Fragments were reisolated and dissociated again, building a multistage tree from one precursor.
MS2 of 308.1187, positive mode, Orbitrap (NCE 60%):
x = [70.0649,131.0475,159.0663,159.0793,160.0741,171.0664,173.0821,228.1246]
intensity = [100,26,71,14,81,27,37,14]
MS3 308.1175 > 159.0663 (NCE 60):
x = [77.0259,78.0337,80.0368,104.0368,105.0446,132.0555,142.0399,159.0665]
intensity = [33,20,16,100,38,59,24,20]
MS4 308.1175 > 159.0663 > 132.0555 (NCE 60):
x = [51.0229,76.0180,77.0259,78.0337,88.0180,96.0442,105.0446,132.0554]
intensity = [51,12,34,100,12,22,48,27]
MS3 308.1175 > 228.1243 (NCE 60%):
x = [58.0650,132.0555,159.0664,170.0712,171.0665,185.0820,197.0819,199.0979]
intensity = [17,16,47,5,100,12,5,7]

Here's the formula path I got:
C13H18N5O2S+ -(C5H11NO2S)-> C8H7N4+ -(CHN)-> C7H6N3+
C13H18N5O2S+ -(CH4O2S)-> C12H14N5+
{"adduct": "[M+H]+", "formula": "C13H17N5O2S", "smiles": "CN(C1CCN(c2ncnc3ncccc23)C1)S(C)(=O)=O"}
